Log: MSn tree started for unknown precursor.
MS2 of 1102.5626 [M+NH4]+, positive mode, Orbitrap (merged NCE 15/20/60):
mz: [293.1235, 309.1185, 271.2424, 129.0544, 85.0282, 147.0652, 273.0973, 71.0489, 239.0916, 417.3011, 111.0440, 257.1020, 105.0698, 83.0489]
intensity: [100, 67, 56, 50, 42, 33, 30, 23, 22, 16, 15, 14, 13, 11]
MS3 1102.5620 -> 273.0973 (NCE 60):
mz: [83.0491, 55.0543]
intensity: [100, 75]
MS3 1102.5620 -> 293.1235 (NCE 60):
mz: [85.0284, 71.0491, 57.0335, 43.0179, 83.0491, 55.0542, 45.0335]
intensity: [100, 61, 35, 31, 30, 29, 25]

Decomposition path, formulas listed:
C50H88NO25+ -(C38H71NO18)-> C12H17O7+
C50H88NO25+ -(C38H67NO17)-> C12H21O8+
{"formula": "C50H84O25", "smiles": "C=CC(C)(CCC=C(C)CCC=C(C)CCC=C(C)COC1OC(C)C(O)C(OC2OC(COC3OC(C)C(O)C(O)C3O)C(O)C(O)C2O)C1O)OC1OC(CO)C(O)C(O)C1OC1OC(CO)C(O)C(O)C1O", "name": "Capsianoside ii"}
